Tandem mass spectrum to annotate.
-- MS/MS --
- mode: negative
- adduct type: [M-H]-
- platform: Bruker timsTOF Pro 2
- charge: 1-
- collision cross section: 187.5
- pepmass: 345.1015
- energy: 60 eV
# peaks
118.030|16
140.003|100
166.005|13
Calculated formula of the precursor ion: C18H18ClN2O3-. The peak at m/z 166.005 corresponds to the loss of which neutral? C10H13NO2. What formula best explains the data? C18H19ClN2O3. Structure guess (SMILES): CCNC(=O)c1cccc(NC(=O)Cc2cc(Cl)ccc2OC)c1.
